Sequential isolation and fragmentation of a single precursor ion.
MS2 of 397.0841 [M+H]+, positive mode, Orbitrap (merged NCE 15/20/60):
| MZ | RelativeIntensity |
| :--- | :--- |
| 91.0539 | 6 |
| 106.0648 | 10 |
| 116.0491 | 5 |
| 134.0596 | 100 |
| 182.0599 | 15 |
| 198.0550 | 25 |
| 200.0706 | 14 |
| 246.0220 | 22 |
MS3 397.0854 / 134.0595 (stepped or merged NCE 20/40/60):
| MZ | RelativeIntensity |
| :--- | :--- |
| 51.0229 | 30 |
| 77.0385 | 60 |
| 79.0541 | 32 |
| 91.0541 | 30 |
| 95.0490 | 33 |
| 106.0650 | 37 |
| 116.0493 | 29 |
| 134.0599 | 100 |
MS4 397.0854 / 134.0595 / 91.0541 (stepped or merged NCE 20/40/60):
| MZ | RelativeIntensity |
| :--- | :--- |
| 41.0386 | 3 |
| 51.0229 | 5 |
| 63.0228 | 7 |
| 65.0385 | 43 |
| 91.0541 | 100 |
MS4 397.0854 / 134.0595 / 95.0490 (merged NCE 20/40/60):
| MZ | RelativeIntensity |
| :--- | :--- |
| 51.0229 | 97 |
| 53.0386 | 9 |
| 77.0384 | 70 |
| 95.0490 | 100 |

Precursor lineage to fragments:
C20H17N2O5S+, minus C12H9NO4S gives C8H8NO+, minus CHNO gives C7H7+
C20H17N2O5S+, minus C12H9NO4S gives C8H8NO+, minus C2HN gives C6H7O+
- Empirical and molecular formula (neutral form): C20H16N2O5S
- Output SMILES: c1ccc(N(C)S(=O)(=O)c2ccc3c4c(cccc24)C(=O)N3C)c(C(=O)O)c1
- Compound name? 2-{methyl[(1-methyl-2-oxo-1,2-dihydrobenzo[cd]indol-6-yl)sulfonyl]amino}benzoic acid
